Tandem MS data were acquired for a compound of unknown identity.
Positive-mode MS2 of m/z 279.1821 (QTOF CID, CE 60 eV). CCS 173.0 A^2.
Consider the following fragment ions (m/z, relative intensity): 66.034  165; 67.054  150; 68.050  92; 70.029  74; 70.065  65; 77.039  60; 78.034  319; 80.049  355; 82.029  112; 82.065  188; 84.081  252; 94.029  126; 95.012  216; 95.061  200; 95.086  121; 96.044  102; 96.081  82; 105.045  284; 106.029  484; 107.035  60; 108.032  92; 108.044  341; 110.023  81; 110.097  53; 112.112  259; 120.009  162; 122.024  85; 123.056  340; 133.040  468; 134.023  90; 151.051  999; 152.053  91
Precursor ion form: [M+H]+
Elemental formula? C14H22N4O2
Which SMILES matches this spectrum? c1c(C(N)=O)cn(C)c1C(=O)N1CCCCC1C(C)N
